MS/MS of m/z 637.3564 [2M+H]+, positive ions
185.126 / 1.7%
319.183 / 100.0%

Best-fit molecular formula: C18H23FN2O2. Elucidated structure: C1Cc2cc(F)ccc2C1NC(=O)NC1C2CCOC2C1(C)C. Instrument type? Bruker timsTOF Pro 2. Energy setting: 20 eV. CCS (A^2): 258.0.
